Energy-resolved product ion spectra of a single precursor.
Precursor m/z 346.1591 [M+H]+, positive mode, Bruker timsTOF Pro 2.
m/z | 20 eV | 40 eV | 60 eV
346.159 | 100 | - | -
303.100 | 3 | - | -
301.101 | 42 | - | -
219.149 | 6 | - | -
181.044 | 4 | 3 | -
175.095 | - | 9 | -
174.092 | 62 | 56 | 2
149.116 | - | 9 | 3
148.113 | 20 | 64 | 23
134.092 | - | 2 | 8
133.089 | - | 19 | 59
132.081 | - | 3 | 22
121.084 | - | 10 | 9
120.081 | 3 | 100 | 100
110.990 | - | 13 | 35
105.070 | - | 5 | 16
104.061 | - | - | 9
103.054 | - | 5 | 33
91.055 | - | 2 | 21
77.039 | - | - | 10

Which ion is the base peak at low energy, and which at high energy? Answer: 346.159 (C18H24N3O2S+) and 120.081 (C8H10N+), respectively.
Q: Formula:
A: C18H23N3O2S
Q: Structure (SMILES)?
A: CN(C)CC(NC(=O)CCNC(=O)c1ccsc1)c1ccccc1
